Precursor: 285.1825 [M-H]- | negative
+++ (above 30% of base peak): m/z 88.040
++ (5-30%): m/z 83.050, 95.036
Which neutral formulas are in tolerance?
C14H26N2O4 (+1.8 ppm), C17H25F3 (-3.7 ppm), C14H26F4O (-7.7 ppm), C14H27ClN4 (-9.3 ppm); 7 CHNOPSFCl formulas within 10 ppm
Molecular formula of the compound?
C14H26N2O4
Identify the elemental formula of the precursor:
C14H25N2O4-
Note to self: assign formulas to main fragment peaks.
88.040 C3H6NO2-, 83.050 C5H7O-
SMILES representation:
CC1CN(C(C(=O)NC(C)C(=O)O)C(C)C)CC(C)O1
What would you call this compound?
(2S)-2-[2-(2,6-dimethylmorpholin-4-yl)-3-methylbutanamido]propanoic acid
Instrument:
Bruker timsTOF Pro 2
Which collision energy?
60 eV
Collision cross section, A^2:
177.5
